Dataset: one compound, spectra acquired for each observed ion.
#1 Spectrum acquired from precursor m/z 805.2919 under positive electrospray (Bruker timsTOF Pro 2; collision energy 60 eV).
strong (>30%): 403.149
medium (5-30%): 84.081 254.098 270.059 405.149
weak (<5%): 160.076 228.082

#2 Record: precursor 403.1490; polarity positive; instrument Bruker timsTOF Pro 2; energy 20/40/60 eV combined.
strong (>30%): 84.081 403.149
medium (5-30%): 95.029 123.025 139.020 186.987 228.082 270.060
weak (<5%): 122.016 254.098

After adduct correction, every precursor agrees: 402.1423 from 805.2919 as [2M+H]+; 402.1417 from 403.1490 as [M+H]+.
1. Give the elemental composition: C21H23FN2O3S
2. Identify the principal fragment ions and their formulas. from the [M+H]+ precursor, 270.060 C12H13FNO3S+; 228.082 C14H11FNO+; 123.025 C7H4FO+; 95.029 C6H4F+; 84.081 C5H10N+
3. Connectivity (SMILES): O=C(c1ccc(F)c(S(=O)(=O)N2CCCCC2)c1)N1CCCc2ccccc21
